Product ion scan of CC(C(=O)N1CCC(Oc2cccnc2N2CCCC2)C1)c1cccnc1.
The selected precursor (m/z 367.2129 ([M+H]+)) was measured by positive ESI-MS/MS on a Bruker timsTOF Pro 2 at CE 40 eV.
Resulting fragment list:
BIG PEAKS: [165.1030]
MID-SIZE PEAKS: [106.0652 123.0557 134.0603 163.0868 203.1184 367.2124]
SMALL PEAKS: [70.0653]
CCS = 180.1
